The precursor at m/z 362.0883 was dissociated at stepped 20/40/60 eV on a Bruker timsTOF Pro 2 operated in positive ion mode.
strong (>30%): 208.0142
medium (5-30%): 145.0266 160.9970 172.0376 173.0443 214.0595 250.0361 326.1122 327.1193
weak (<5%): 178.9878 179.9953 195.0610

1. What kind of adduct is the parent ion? [M+H]+
2. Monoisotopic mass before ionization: 361.0805
3. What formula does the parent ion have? C15H16ClF3N3O2+
4. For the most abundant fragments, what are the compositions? 327.1193 C15H16F3N3O2+; 326.1122 C15H15F3N3O2+; 250.0361 C9H8ClF3N3+; 214.0595 C9H7F3N3+; 178.9878 C7H3ClF3+; 173.0443 C8H6F3N+; 172.0376 C8H5F3N+; 145.0266 C7H4F3+
5. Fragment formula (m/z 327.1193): C15H16F3N3O2+
6. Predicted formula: C15H15ClF3N3O2
7. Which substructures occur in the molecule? aniline nitrogen; benzene ring; trifluoromethyl; aryl chloride
8. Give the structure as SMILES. FC(F)(F)c1cc(Cl)cc(NCc2noc(C3CCOCC3)n2)c1
